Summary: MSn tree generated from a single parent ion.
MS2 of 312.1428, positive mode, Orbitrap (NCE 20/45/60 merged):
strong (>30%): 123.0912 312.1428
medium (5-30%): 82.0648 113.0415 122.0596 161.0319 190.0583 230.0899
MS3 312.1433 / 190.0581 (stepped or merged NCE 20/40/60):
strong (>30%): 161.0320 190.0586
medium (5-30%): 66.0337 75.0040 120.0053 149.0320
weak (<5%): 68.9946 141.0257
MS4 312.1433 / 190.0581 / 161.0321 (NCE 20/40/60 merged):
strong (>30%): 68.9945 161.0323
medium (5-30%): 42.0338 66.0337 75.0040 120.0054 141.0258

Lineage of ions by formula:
C14H17F3N5+, minus C7H10N2 gives C7H7F3N3+, minus CH3N gives C6H4F3N2+
- Precursor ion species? [M+H]+
- Proposed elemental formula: C14H16F3N5
- Report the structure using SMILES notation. Cc1nc(N2CC(Cn3ccnc3C)C2)cc(C(F)(F)F)n1
